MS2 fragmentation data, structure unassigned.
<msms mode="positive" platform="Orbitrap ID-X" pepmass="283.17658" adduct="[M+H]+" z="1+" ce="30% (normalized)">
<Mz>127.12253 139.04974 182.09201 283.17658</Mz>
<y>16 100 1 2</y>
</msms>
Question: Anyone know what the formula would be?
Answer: C13H22N4O3
Question: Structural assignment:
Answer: COc1nn(C)cc1C(=O)N1CCN(CC(C)O)CC1
